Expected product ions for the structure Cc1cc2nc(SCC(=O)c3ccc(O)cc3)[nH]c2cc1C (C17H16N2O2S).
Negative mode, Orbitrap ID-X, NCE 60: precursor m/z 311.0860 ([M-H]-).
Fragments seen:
| Ion m/z | norm. int. | label |
| ---: | ---: | ---: |
| 93.0340 | 100 | C6H5O- |
| 177.0486 | 98 | C9H9N2S- |
| 189.0486 | 87 | C10H9N2S- |
| 176.0407 | 24 | C9H8N2S- |
| 145.0766 | 14 | C9H9N2- |
| 217.0433 | 6 | C11H9N2OS- |
| 183.0166 | 4 |  |
